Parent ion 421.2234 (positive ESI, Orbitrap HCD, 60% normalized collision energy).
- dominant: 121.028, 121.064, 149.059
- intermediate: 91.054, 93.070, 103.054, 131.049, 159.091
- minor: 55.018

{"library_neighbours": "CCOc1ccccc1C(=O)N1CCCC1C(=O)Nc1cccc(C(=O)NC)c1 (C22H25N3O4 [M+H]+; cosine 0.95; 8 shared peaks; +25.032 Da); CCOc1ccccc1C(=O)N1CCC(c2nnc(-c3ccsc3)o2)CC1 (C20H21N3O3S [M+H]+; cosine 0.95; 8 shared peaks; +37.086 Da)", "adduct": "[M+H]+", "formula": "C24H28N4O3", "rdbe": "13", "smiles": "CCOc1ccccc1C(=O)N1CCCC1C(=O)NCc1nc2ccccc2n1CC"}
